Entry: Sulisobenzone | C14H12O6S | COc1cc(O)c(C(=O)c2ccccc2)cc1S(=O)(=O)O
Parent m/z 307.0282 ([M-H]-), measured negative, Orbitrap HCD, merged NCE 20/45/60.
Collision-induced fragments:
LOW ABUNDANCE [≤ 5 %]: 80.9648 183.0448 200.0473 212.0471 213.9571 263.0012 264.0086 | LESS ABUNDANT [5–30 %]: 79.9569 182.0367 210.0312 211.0395 227.0707 228.0420 228.9805 290.9960 | ABUNDANT [> 30 %]: 307.0270
